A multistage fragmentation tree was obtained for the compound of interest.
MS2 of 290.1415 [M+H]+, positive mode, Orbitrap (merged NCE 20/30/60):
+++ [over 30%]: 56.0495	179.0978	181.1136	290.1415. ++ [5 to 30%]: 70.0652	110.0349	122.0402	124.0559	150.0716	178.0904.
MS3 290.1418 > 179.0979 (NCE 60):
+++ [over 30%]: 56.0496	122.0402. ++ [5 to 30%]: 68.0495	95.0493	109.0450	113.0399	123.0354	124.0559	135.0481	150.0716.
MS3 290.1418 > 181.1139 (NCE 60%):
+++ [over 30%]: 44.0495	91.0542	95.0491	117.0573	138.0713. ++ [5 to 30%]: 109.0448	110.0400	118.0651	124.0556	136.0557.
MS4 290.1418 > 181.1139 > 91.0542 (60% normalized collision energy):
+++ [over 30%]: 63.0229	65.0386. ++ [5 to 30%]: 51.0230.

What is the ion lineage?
C14H17FN5O+ -(C4H5N3O)-> C10H12FN2+
C14H17FN5O+ -(C4H3N3O)-> C10H14FN2+
{"formula": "C14H16FN5O", "smiles": "O=C(Cn1cncn1)N1CCN(c2ccccc2F)CC1"}
